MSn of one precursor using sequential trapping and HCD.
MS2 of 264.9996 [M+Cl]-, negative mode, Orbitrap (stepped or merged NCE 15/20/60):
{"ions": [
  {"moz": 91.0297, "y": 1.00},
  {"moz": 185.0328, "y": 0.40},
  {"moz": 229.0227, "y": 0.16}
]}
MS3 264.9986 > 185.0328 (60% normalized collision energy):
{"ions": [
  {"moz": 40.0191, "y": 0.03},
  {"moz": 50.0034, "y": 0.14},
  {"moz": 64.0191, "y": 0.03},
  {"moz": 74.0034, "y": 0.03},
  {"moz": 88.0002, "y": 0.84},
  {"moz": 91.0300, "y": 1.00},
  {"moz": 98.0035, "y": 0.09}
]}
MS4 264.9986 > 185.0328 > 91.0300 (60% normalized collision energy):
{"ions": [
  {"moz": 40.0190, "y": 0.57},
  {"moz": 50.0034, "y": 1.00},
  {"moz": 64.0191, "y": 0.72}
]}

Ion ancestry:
C9H5ClF3N2O2- -(CHClO2)-> C8H4F3N2-
Formula	C9H5F3N2O2
Smiles	O=C(O)c1cccn2cc(C(F)(F)F)nc12
Name	2-(Trifluoromethyl)imidazo[1,2-a]pyridine-8-carboxylic acid
